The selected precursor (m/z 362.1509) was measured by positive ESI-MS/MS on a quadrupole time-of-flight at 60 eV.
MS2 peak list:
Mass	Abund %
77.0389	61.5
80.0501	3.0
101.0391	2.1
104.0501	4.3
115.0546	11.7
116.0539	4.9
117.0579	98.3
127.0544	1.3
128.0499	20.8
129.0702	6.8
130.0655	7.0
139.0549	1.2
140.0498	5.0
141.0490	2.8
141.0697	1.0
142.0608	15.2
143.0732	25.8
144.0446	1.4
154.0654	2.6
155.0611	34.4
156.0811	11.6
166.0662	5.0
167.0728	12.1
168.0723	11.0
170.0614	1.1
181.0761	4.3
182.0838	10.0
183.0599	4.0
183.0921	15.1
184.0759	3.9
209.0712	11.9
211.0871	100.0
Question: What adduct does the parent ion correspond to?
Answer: [M+H]+
Question: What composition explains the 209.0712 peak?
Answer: C13H9N2O+
Question: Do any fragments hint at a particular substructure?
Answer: 77.0389 = phenyl
Question: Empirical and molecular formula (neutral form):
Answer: C21H19N3O3
Question: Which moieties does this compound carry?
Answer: ester, amide, benzene ring, pyrazole
Question: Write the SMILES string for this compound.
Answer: CC(=O)Nc1ccc(OC(=O)c2nn(-c3ccccc3)c3c2CCC3)cc1
